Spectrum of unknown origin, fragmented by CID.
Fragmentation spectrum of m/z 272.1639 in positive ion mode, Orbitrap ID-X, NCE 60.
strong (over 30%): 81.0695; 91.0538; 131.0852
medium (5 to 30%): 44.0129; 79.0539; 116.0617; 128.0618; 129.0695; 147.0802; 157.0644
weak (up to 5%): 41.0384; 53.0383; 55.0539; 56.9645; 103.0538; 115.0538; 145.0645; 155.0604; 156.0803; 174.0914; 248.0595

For [M+H]+ the neutral molecule weighs 272.1639 - 1.0073 = 271.1566.
Formula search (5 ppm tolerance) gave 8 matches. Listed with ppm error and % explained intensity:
C7H19F2N7O2 -0.8 ppm, 53%
C17H21NO2 -2.2 ppm, 98%
C8H23FN5O2P -2.6 ppm, 54%
C10H18FN7O +3.5 ppm, 92%
C10H21N7S -4.8 ppm, 73%
Most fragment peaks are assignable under C17H21NO2, so it is kept (-2.2 ppm, RDBE 8).
Key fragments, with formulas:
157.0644 C11H9O+, loss of C6H13NO
131.0852 C10H11+, loss of C7H11NO2
91.0538 C7H7+, loss of C10H15NO2; benzyl/tropylium
81.0695 C6H9+, loss of C11H13NO2
79.0539 C6H7+, loss of C11H15NO2
Fragment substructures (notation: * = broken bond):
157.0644 *C(=O)c1ccc2c(c1)CCC=C2
131.0852 *c1ccc2c(c1)CCC=C2
81.0695 *C1CCC(*)CC1
79.0539 *C1CCC(*)CC1
Annotated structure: N-[(1r,4r)-4-hydroxycyclohexyl]-7,8-dihydronaphthalene-2-carboxamide (C17H21NO2), O=C(NC1CCC(O)CC1)c1ccc2c(c1)CCC=C2
